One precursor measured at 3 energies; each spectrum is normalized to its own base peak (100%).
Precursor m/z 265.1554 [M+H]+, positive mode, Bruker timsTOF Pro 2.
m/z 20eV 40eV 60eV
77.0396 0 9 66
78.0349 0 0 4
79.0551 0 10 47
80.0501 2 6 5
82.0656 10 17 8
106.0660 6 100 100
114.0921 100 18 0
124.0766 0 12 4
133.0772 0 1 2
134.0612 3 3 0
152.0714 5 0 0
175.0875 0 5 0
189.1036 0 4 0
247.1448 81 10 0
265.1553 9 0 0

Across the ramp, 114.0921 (C6H12NO+) is the base peak at the low end and 106.0660 (C7H8N+) at the high end.
What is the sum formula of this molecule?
C14H20N2O3
Suggested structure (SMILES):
CCc1ccnc(C(=O)N2CC(OC)CC2CO)c1
Give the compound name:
[(2S,4S)-1-(4-ethylpyridine-2-carbonyl)-4-methoxypyrrolidin-2-yl]methanol
